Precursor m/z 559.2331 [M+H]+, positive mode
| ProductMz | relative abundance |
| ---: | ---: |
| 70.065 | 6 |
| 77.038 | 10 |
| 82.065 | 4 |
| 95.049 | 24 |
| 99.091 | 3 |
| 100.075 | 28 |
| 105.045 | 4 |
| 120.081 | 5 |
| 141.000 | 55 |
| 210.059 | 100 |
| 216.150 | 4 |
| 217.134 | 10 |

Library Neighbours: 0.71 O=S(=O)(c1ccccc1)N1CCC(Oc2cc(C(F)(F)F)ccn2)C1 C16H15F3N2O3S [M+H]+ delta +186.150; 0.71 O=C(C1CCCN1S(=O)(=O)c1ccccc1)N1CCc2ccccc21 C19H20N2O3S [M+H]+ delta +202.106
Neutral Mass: 558.2261
Formula: C26H34N6O6S
Smiles: NC(N)=NCCCCC(=O)Nc1ccc(CC(NC(=O)C2CCCN2S(=O)(=O)c2ccccc2)C(=O)O)cc1
Instrument: Orbitrap ID-X
Collision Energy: NCE 60
